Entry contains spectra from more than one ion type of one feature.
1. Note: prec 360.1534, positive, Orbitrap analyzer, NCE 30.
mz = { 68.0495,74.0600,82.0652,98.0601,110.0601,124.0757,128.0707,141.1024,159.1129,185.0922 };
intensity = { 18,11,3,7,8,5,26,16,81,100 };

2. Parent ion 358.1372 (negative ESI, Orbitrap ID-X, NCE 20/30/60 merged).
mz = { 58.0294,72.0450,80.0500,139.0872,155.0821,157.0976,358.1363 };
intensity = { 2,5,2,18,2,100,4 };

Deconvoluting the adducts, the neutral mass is 359.1461 from 360.1534 as [M+H]+, 359.1445 from 358.1372 as [M-H]-.
{"formula": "C16H20F3N3O3", "fragments": "from the [M-H]- precursor, 157.0976 C7H13N2O2-, 139.0872 C7H11N2O-, 72.0450 C3H6NO-", "smiles": "C1C(CC(=O)NC)C(O)CN1C(=O)NCc1cccc(C(F)(F)F)c1"}
